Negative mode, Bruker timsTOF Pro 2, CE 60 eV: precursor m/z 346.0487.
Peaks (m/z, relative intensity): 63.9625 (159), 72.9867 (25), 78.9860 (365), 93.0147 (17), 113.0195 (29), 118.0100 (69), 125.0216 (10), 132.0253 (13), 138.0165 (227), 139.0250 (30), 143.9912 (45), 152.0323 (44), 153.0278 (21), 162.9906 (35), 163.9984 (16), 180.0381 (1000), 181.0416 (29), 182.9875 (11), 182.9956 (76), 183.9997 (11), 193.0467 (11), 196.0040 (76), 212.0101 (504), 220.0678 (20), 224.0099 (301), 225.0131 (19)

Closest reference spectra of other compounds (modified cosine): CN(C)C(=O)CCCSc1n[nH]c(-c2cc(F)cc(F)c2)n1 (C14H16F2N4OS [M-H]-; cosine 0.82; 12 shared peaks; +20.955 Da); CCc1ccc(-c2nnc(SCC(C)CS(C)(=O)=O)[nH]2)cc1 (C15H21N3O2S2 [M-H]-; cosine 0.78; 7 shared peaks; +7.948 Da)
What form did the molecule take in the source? [M-H]-
Provide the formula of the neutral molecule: C13H15F2N3O2S2
Annotate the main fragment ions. 224.0099 C9H4F2N3S-, 212.0101 C8H4F2N3S-, 180.0381 C8H4F2N3-, 78.9860 CH3O2S-, 63.9625 O2S-
What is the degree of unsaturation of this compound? 7
Structural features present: sulfone, thioether, benzene ring, aryl fluoride
Translate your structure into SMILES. CC(CSc1n[nH]c(-c2cc(F)cc(F)c2)n1)CS(C)(=O)=O
